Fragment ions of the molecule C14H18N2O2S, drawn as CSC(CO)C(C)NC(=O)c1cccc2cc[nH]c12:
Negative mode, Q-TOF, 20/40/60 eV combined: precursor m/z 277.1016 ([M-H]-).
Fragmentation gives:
114.035	105	C8H4N-
116.051	315	C8H6N-
141.046	447	C9H5N2-
158.062	83	C10H8NO-
159.057	665	C9H7N2O-
170.061	23	C11H8NO-
199.088	753	C12H11N2O-
211.089	208	C13H11N2O-
213.103	22	C13H13N2O-
229.099	263	C13H13N2O2-
244.068	26	C13H12N2OS-
247.091	23	C13H15N2OS-
259.091	118	C14H15N2OS-
277.102	999	C14H17N2O2S-
CCS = 162.4
